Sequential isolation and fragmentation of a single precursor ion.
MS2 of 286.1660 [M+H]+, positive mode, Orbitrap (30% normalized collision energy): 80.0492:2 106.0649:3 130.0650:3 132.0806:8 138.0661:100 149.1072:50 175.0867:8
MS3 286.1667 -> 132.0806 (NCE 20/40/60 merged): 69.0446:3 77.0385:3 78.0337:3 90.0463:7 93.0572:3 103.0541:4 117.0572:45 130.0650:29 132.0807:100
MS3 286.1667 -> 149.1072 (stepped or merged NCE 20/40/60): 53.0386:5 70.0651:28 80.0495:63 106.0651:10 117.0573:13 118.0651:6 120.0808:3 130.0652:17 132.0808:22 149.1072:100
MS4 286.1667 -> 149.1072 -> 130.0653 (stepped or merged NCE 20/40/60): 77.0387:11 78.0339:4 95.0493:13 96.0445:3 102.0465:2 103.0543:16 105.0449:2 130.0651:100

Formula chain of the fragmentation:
C15H20N5O+ -(C6H10N4O)-> C9H10N+
C15H20N5O+ -(C6H7N3O)-> C9H13N2+ -(H5N)-> C9H8N+
What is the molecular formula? C15H19N5O. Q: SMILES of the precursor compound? Cc1cc(NC(=O)N2CCCC2c2cccnc2)n(C)n1.
